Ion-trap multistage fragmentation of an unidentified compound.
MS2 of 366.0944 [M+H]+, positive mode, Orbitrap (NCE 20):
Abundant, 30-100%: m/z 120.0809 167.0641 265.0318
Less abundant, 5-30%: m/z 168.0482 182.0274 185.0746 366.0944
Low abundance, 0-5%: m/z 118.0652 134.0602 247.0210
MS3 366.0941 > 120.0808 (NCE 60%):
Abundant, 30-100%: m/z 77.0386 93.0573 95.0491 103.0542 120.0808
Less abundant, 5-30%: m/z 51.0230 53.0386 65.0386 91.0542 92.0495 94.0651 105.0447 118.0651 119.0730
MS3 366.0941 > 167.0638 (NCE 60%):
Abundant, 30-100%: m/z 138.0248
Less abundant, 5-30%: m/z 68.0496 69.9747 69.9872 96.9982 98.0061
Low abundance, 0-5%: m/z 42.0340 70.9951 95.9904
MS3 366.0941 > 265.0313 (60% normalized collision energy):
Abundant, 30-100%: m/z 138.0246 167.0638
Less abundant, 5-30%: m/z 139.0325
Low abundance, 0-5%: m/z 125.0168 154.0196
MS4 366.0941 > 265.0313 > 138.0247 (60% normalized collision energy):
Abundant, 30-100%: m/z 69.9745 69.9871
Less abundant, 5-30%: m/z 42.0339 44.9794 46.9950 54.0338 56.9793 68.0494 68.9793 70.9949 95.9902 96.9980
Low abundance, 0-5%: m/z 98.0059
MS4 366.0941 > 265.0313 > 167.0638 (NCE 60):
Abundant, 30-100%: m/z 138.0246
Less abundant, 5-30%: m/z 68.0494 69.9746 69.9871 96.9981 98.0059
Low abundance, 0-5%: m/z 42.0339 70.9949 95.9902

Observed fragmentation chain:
C16H20N3O3S2+ -(C8H10N2O3S2)-> C8H10N+
C16H20N3O3S2+ -(C8H9NO3S)-> C8H11N2S+
Based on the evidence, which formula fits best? C16H19N3O3S2. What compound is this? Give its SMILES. C(CC)c1nc(C)c(C(=O)NS(=O)(=O)N2CCc3ccccc32)s1.
